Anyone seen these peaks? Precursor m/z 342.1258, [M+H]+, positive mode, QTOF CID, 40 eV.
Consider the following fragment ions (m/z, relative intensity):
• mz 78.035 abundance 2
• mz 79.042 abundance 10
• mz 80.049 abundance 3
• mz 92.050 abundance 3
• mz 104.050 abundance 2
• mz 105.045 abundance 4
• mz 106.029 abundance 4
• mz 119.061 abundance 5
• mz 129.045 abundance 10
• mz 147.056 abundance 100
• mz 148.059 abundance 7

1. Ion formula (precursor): C18H17FN3O3+
2. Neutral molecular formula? C18H16FN3O3
3. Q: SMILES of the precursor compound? CC(C)Oc1ccc(F)cc1NC(=O)c1cc(-c2cccnc2)on1
